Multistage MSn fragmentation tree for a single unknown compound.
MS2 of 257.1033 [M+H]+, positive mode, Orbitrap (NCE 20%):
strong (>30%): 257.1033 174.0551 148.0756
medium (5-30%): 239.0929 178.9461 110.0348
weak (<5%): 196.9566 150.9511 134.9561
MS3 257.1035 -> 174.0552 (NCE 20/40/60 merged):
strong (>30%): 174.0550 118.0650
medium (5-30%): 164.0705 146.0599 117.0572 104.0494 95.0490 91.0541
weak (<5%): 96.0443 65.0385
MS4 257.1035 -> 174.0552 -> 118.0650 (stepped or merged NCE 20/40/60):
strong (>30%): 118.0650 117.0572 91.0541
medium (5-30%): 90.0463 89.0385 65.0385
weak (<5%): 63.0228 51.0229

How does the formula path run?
C13H13N4O2+ -(C3H5N3)-> C10H8NO2+ -(C2O2)-> C8H8N+
Give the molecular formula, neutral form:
C13H12N4O2
Connectivity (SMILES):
O=C1CCc2cc(C(=O)Nc3ccn[nH]3)ccc2N1
